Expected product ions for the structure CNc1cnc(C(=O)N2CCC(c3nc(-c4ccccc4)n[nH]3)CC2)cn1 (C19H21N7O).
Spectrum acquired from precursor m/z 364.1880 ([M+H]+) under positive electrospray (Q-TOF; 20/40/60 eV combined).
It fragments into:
#Mass,I(rel)
136.0509,1.00
364.1884,0.90
81.0452,0.60
108.0560,0.37
229.1452,0.27
227.1298,0.06
66.0218,0.03
212.1187,0.02
